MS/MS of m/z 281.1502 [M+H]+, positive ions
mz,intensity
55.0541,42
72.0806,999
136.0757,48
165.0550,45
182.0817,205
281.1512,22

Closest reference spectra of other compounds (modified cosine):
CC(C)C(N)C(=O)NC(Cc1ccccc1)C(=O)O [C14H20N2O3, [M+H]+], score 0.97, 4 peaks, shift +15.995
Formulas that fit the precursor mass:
C14H20N2O4 (+2.2 ppm), C12H22F2N2OS (+3.0 ppm), C17H19F3 (-3.4 ppm), C12H25O5P (-3.7 ppm), C13H25ClO4 (-4.3 ppm); 10 CHNOPSFCl formulas within 5 ppm
Formula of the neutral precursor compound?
C14H20N2O4
Class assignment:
Organic acids and derivatives > Carboxylic acids and derivatives > Amino acids, peptides, and analogues
Name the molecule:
Val-Tyr
Candidate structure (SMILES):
CC(C)C(N)C(=O)NC(Cc1ccc(O)cc1)C(=O)O
Instrument:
Orbitrap ID-X
Energy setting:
20% (normalized)
